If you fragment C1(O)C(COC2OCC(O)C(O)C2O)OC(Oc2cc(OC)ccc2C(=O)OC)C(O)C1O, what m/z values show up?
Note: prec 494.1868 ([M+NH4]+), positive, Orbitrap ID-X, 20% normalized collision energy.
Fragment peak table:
Large: 183.0654 [C9H11O4+]. Medium: 115.0389 [C5H7O3+],73.0281 [C3H5O2+]. Small: 97.0283 [C5H5O2+],145.0496 [C6H9O4+],133.0495 [C5H9O4+],127.0388 [C6H7O3+],85.0282 [C4H5O2+].
